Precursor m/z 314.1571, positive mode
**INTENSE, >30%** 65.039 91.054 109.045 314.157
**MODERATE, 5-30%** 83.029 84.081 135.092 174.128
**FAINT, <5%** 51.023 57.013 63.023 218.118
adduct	[M+H]+
neutral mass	313.1500
formula	C19H23NOS
fragments	174.128 C12H16N+; 91.054 C7H7+; 84.081 C5H10N+; 65.039 C5H5+; 51.023 C4H3+
diagnostic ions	91.054 = benzyl/tropylium, 84.081 = tetrahydropyridinium (piperidine type)
smiles	CSc1ccc(OC2CCN(Cc3ccccc3)CC2)cc1
instrument	Orbitrap ID-X, MSn scans merged into one pseudo-MS2
collision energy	merged NCE 15/20/40/45/60
